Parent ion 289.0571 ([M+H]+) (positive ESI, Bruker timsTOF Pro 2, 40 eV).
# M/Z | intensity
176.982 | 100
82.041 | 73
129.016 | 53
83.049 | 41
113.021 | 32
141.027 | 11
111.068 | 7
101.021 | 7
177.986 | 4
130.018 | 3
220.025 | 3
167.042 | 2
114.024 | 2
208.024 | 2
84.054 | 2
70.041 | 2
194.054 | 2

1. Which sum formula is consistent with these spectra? C10H10F2N4O2S
2. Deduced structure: CN(Cc1nnc[nH]1)S(=O)(=O)c1ccc(F)cc1F
3. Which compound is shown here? 2,4-difluoro-N-methyl-N-[(4H-1,2,4-triazol-3-yl)methyl]benzene-1-sulfonamide
